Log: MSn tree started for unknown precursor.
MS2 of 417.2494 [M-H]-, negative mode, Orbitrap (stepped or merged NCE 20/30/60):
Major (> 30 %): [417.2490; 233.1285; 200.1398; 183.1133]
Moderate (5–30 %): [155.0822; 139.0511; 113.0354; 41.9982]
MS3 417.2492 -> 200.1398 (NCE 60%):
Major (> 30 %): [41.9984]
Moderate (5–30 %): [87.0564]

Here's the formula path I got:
C22H33N4O4- -(C13H15NO2)-> C9H18N3O2-
{"formula": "C22H34N4O4", "smiles": "CC=CC=CC=CC(=O)N(C)C(C(=O)NC(C)C(=O)N1CCCC1C(N)=O)C(C)C"}
